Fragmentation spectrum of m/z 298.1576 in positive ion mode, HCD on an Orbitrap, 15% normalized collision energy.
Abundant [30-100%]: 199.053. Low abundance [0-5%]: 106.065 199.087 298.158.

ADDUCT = [M+H]+
NEUTRAL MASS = 297.1511
FORMULA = C14H23N3O2S
SMILES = CC1CCN(S(=O)(=O)N(C)C(C)c2ccccn2)CC1
